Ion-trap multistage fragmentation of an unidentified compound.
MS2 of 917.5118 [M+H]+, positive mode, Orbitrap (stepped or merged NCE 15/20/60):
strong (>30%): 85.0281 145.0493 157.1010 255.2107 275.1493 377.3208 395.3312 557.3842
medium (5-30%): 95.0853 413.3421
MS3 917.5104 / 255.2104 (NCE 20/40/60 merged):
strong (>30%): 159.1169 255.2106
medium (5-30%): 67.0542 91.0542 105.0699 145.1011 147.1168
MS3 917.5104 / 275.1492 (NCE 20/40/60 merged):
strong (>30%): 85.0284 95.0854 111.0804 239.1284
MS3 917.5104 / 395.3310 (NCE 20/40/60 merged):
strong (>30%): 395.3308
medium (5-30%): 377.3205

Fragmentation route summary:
C46H77O18+, minus C33H54O12 gives C13H23O6+
{"formula": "C46H76O18", "class": "Steroidal glycosides", "smiles": "CC(C)=C(C)CC(OC1OC(CO)C(O)C(O)C1O)C(C)C1CCC2C3CC=C4CC(OC5OC(COC6OC(CO)C(O)C(O)C6O)C(O)C(O)C5O)CC(O)C4(C)C3CCC12C"}
